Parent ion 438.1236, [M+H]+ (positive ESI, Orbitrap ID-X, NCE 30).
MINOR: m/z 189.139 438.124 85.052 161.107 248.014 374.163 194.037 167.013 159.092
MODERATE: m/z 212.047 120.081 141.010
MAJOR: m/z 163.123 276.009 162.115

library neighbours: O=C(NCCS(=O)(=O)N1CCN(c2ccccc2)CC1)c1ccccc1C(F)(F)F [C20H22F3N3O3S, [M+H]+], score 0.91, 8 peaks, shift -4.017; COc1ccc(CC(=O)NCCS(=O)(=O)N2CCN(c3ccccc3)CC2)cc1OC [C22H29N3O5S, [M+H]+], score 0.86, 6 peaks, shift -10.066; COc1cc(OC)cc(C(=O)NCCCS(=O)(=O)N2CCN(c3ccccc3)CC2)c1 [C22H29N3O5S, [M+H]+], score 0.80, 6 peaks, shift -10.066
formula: C20H24ClN3O4S
fragments: 276.009 C10H11ClNO4S+; 212.047 C10H11ClNO2+; 163.123 C10H15N2+; 162.115 C10H14N2+; 120.081 C8H10N+
groups: amide, aniline nitrogen, sulfonamide, benzene ring, piperazine, aryl chloride
smiles: O=C(COc1ccc(Cl)cc1)NCCS(=O)(=O)N1CCN(c2ccccc2)CC1
